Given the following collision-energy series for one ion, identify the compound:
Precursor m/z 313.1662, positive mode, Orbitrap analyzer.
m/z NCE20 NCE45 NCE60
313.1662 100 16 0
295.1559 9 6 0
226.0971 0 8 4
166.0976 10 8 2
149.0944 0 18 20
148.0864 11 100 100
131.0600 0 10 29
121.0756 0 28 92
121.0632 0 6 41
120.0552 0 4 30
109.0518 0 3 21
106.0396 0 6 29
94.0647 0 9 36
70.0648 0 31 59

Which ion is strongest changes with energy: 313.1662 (C17H21N4O2+) at the low end, 148.0864 (C8H10N3+) at the high end.
1. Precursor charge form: [M+H]+
2. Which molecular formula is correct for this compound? C17H20N4O2
3. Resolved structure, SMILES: c1ncc(N2CCCC2)nc1C(=O)Nc1ccc(OCC)cc1
